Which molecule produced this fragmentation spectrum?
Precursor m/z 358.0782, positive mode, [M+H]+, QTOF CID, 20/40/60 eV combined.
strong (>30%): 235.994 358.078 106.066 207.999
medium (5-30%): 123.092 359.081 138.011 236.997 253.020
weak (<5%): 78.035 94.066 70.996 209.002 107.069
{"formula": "C18H16ClN3OS", "name": "2-[2-(2-chlorophenyl)-1,3-thiazol-4-yl]-N-[2-(pyridin-2-yl)ethyl]acetamide", "smiles": "O=C(Cc1csc(-c2ccccc2Cl)n1)NCCc1ccccn1"}
